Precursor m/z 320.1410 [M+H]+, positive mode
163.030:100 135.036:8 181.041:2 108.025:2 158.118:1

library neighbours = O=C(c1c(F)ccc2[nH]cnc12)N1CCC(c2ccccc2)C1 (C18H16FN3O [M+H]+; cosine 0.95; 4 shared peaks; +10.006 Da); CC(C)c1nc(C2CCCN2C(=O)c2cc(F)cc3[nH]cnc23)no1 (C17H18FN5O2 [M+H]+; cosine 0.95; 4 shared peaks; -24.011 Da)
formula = C16H18FN3O3
fragments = 163.030 C8H4FN2O+; 135.036 C7H4FN2+
smiles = CCOC(=O)C1CCCN(C(=O)c2c(F)ccc3[nH]cnc23)C1
name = ethyl (3R)-1-(5-fluoro-1H-1,3-benzodiazole-4-carbonyl)piperidine-3-carboxylate
instrument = Bruker timsTOF Pro 2
collision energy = 40 eV
ccs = 171.2
